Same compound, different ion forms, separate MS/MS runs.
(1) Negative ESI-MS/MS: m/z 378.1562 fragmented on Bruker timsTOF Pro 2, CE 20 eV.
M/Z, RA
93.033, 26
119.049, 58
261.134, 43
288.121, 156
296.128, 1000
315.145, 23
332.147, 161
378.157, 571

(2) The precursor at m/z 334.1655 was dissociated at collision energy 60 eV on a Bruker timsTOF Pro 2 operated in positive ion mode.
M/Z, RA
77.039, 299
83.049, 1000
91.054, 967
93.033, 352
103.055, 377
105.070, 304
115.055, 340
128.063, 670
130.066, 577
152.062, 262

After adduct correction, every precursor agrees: 333.1580 from 378.1562 as [M+HCOO]-, 333.1582 from 334.1655 as [M+H]+.
- Empirical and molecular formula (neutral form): C18H23NO5
- Assign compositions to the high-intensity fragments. from the [M+HCOO]- precursor, 332.147 C18H22NO5-, 296.128 C18H18NO3-, 288.121 C16H18NO4-, 119.049 C8H7O-
- Give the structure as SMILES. CC1CN(C(=O)C2=CC(O)C(O)C(O)C2)CC(c2ccccc2)O1
